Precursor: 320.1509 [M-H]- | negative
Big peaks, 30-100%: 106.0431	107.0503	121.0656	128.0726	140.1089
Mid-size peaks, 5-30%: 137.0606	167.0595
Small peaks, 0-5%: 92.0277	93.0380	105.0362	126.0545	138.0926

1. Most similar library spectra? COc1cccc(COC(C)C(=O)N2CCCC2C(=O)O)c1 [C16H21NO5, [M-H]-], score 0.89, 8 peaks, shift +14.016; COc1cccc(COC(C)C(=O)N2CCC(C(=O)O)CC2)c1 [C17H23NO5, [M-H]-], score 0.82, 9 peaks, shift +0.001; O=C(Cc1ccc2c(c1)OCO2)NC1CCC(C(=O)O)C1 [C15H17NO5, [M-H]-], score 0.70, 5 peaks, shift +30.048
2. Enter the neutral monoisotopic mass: 321.1576
3. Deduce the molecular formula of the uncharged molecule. C17H23NO5
4. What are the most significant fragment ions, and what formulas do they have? 128.0726 C6H10NO2-; 107.0503 C7H7O-; 106.0431 C7H6O-
5. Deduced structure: O=C(C(C)OCc1cccc(OC)c1)N1CCCCC1C(=O)O
6. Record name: (2R)-1-{2-[(3-methoxyphenyl)methoxy]propanoyl}piperidine-2-carboxylic acid
7. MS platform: Bruker timsTOF Pro 2
8. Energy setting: 40 eV
9. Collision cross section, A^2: 175.0
